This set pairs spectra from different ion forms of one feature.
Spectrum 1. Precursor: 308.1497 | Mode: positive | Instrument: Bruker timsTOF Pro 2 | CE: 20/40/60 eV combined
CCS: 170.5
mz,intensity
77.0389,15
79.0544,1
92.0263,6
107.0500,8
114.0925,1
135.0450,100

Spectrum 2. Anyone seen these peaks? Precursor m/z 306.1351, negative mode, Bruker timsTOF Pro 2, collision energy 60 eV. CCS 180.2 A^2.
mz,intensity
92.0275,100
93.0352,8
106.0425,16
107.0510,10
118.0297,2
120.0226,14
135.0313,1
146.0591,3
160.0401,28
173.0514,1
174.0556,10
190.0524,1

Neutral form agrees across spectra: 307.1424 from 308.1497 as [M+H]+, 307.1424 from 306.1351 as [M-H]-.
- Formula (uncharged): C16H21NO5
- Formula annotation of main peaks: from the [M-H]- precursor, 160.0401 C9H6NO2-; 120.0226 C7H4O2-; 107.0510 C7H7O-; 106.0425 C7H6O-; 92.0275 C6H4O-
- Give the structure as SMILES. OC(=O)CCN(C(=O)c1ccc(OC)cc1)C1CCOCC1
